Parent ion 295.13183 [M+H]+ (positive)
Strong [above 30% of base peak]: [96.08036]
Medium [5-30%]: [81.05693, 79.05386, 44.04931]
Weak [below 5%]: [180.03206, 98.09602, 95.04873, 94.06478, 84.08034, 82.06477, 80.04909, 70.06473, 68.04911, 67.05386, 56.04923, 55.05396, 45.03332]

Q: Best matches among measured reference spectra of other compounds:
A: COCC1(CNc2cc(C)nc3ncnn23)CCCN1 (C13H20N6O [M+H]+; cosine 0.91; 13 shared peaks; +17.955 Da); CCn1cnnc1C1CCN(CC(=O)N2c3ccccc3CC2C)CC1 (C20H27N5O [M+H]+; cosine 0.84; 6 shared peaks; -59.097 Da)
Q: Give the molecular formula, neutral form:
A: C14H19ClN4O
Q: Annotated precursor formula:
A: C14H20ClN4O+
Q: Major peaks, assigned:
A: 96.08036 C6H10N+, 81.05693 C5H7N+, 79.05386 C6H7+, 45.03332 C2H5O+, 44.04931 C2H6N+
Q: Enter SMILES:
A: COCC1(CNc2nc(C)c(C#N)cc2Cl)CCCN1
Q: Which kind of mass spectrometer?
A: Orbitrap ID-X
Q: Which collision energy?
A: NCE 60%
